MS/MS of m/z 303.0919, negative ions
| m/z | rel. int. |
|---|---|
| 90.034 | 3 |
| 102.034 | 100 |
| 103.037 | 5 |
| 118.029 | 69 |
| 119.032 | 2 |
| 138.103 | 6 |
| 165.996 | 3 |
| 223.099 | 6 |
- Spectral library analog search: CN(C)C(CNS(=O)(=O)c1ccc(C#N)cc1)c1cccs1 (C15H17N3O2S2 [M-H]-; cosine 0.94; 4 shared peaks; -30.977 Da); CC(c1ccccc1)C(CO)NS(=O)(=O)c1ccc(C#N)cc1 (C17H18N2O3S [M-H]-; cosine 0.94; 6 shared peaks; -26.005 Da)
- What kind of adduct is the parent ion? [M-H]-
- Formulas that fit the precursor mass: C14H16N4O2S (-0.7 ppm), C7H19ClFN6O2P (+4.0 ppm), C9H11F3N8O (-5.3 ppm); 51 CHNOPSFCl formulas within 10 ppm
- What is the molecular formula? C14H16N4O2S
- Which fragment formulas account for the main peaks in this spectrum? 138.103 C7H12N3-, 102.034 C7H4N-, 90.034 C6H4N-
- Deduced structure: CC(C)(C)c1cc(NS(=O)(=O)c2ccc(C#N)cc2)[nH]n1
- Chemical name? N-(3-tert-butyl-1H-pyrazol-5-yl)-4-cyanobenzene-1-sulfonamide
- Instrument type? Bruker timsTOF Pro 2
- Collision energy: 60 eV
- Collision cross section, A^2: 181.8
